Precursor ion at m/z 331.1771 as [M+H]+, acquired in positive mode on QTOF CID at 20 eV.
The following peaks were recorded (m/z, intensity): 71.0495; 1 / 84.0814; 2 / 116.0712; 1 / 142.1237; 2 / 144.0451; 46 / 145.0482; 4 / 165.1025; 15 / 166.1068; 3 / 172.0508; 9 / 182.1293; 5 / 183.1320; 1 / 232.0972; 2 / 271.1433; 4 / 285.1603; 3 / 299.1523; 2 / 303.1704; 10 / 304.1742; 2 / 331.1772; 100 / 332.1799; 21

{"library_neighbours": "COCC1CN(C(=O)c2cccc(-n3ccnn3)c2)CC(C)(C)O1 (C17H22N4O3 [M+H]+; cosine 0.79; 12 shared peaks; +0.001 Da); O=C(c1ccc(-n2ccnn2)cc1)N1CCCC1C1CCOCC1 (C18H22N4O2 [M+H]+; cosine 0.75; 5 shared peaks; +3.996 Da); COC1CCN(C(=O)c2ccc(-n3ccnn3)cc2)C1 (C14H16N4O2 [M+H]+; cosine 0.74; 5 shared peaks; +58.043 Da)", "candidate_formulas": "C12H25F3N4OS (-0.9 ppm), C17H22N4O3 (+1.9 ppm), C17H30O2S2 (+3.3 ppm), C12H22F4N4O2 (+5.9 ppm), C16H26O7 (+6.0 ppm); 38 CHNOPSFCl formulas within 10 ppm", "formula": "C17H22N4O3", "precursor_ion": "C17H23N4O3+", "fragments": "172.0508 C9H6N3O+, 144.0451 C9H6NO+", "groups": "amide; methoxy; benzene ring; morpholine", "smiles": "COCC1CN(C(=O)c2ccc(-n3ccnn3)cc2)CC(C)(C)O1"}
